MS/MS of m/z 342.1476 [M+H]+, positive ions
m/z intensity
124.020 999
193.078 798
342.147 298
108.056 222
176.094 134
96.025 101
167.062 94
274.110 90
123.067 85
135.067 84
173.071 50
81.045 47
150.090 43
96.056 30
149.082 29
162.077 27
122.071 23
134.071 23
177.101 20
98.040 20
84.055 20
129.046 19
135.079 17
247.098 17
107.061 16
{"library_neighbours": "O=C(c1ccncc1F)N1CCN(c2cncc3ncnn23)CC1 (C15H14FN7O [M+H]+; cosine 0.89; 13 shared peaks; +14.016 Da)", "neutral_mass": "341.1400", "formula": "C16H16FN7O", "fragments": "193.078 C10H10FN2O+; 173.071 C10H9N2O+; 167.062 C8H8FN2O+; 135.067 C6H7N4+; 124.020 C6H3FNO+; 96.025 C5H3FN+; 81.045 C4H5N2+", "smiles": "c1cncc(F)c1C(=O)N1CCN(c2cncc3nc(C)nn23)CC1", "instrument": "Bruker timsTOF Pro 2", "collision_energy": "40 eV", "ccs": "182.7"}
